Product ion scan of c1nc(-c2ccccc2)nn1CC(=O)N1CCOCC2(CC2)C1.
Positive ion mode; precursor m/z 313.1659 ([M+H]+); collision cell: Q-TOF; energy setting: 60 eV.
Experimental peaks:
intense: m/z 77.0392, 104.0501
moderate: m/z 79.0547, 80.0497, 82.0659, 85.0527, 94.0656, 96.0811, 98.0604, 131.0611, 146.0721, 158.0719
